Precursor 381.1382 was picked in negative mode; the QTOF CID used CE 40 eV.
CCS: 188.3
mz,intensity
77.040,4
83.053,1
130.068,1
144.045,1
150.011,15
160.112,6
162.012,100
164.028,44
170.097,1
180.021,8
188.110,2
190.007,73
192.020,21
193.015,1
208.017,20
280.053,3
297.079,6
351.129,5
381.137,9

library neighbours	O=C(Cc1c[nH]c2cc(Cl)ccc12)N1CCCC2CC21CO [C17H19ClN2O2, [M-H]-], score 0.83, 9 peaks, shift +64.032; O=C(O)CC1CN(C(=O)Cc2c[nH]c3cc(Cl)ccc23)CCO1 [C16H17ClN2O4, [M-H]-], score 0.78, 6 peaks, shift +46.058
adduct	[M-H]-
formula	C22H23ClN2O2
fragments	351.129 C21H20ClN2O-; 297.079 C17H14ClN2O-; 190.007 C10H5ClNO-; 164.028 C9H7ClN-; 162.012 C9H5ClN-; 160.112 C11H14N-; 150.011 C8H5ClN-; 77.040 C6H5-
groups	amide, alcohol, benzene ring, indole, aryl chloride
smiles	O=C(Cc1c[nH]c2cc(Cl)ccc12)N(Cc1ccccc1)C(CO)C1CC1
name	N-benzyl-2-(6-chloro-1H-indol-3-yl)-N-(1-cyclopropyl-2-hydroxyethyl)acetamide
